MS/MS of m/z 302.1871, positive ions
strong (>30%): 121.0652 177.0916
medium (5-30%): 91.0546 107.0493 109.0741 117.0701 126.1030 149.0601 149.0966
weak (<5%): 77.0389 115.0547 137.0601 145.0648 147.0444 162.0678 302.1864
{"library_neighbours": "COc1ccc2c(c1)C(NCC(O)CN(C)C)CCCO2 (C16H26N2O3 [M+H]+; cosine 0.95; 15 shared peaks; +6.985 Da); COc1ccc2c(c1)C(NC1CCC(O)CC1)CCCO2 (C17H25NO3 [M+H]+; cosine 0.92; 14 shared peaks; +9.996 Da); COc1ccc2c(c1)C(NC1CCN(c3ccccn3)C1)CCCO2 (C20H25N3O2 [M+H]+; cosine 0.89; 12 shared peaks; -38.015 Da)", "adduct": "[M+H]+", "formula": "C17H23N3O2", "diagnostic_ions": "91.0546 = benzyl/tropylium; 77.0389 = phenyl", "groups": "methoxy, secondary amine, benzene ring, pyrazole", "smiles": "COc1ccc2c(c1)C(NCCCn1cccn1)CCCO2", "instrument": "Bruker timsTOF Pro 2", "collision_energy": "20/40/60 eV combined", "ccs": "170.3"}
